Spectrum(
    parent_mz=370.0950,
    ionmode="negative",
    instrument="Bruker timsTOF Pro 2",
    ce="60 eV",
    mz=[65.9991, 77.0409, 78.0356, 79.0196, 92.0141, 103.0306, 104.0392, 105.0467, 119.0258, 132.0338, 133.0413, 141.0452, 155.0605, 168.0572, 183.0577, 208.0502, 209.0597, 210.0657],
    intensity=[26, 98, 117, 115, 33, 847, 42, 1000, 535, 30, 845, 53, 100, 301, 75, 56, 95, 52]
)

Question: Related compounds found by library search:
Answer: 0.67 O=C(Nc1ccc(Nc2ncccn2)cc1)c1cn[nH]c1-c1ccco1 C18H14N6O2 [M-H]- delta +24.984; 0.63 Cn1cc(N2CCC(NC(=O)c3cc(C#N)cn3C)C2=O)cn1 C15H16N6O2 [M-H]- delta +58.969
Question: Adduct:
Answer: [M-H]-
Question: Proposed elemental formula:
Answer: C20H13N5O3
Question: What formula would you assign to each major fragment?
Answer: 133.0413 C7H5N2O-; 105.0467 C6H5N2-; 103.0306 C6H3N2-
Question: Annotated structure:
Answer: N#Cc1cc(Oc2ccc(NC(=O)c3cn[nH]c3-c3ccco3)cc2)ccn1
